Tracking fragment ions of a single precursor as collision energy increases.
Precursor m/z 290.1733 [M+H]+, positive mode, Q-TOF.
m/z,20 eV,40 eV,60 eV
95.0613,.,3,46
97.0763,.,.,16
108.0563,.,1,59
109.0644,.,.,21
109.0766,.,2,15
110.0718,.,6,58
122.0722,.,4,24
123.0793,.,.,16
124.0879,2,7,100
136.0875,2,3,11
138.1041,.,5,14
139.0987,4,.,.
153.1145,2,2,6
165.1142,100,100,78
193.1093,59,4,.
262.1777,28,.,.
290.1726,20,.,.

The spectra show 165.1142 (C8H13N4+) as the strongest signal at low energy, with 124.0879 (C6H10N3+) taking its place at high energy.
Fragments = 262.1777 C12H20N7+, 193.1093 C9H13N4O+, 165.1142 C8H13N4+, 138.1041 C7H12N3+, 136.0875 C7H10N3+, 124.0879 C6H10N3+, 122.0722 C6H8N3+, 110.0718 C5H8N3+
Formula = C13H19N7O
Smiles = CCn1ncnc1CN1CCN(c2cnn(C)c2)C(=O)C1
